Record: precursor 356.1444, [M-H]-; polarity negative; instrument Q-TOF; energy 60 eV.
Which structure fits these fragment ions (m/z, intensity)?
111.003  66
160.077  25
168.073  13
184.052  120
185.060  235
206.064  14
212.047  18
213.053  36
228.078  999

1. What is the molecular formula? C19H23N3O2S
2. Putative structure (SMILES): CN1C(=O)CCc2cc(C(=O)Nc3nc(CC(C)(C)C)cs3)ccc21
